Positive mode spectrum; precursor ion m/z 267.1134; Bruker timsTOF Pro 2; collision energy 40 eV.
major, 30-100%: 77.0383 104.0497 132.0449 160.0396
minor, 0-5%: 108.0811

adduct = [M+H]+
diagnostic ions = 77.0383 = phenyl
formula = C16H14N2O2
smiles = c1cc(C)cc(NC(=O)c2oc3ccccc3c2N)c1
name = 3-amino-N-(3-methylphenyl)-1-benzofuran-2-carboxamide
